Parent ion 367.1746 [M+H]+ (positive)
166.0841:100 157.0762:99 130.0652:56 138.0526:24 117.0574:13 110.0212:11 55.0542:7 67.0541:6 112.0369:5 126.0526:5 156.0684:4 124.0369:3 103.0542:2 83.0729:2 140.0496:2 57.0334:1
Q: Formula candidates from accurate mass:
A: C20H25ClF2N2 (-0.3 ppm), C18H21F3N4O (+1.6 ppm), C16H26N6S2 (+3.5 ppm), C15H28ClFN4OS (+4.6 ppm), C12H23F5N4O3 (-4.7 ppm); 33 CHNOPSFCl formulas within 5 ppm
Q: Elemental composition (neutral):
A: C18H21F3N4O
Q: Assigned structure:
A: O=C(NCc1ccccc1-n1cccn1)C1CCCN(CC(F)(F)F)C1
Q: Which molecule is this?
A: N-{[2-(1H-pyrazol-1-yl)phenyl]methyl}-1-(2,2,2-trifluoroethyl)piperidine-3-carboxamide
Q: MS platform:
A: Orbitrap ID-X
Q: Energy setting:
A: NCE 60
